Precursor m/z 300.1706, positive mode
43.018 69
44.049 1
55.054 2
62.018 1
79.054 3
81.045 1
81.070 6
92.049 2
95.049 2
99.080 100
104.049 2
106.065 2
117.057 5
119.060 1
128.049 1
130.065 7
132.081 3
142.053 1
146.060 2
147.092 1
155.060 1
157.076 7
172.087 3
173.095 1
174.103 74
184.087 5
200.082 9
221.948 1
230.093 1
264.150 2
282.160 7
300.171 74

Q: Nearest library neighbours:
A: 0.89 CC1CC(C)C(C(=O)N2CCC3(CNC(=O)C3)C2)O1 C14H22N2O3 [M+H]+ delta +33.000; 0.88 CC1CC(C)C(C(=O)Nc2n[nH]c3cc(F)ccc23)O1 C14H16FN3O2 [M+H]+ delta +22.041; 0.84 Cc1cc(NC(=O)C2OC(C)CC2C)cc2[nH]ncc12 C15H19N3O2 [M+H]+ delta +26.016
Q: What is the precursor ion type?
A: [M+H]+
Q: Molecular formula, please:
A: C17H21N3O2
Q: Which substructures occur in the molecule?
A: amide; benzene ring; pyrazole
Q: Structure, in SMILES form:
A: Cc1cn(-c2ccccc2)nc1NC(=O)C1OC(C)CC1C
Q: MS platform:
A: Orbitrap ID-X
Q: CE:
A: merged NCE 20/30/60
